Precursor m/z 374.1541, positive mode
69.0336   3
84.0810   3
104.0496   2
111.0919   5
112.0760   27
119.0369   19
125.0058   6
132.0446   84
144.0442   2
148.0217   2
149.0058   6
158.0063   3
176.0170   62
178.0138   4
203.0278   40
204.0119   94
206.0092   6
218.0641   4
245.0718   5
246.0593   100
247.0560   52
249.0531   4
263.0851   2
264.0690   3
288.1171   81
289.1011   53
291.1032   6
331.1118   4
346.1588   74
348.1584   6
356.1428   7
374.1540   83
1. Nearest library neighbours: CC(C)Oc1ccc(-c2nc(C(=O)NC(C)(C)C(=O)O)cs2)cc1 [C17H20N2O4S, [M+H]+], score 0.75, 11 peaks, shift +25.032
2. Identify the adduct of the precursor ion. [M+H]+
3. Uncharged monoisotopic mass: 373.1460
4. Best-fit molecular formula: C19H23N3O3S
5. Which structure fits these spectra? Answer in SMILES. CC(C)Oc1ccc(-c2nc(C(=O)N3CCNC(=O)C3(C)C)cs2)cc1
6. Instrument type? Bruker timsTOF Pro 2
7. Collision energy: stepped 20/40/60 eV
8. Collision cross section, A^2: 199.5
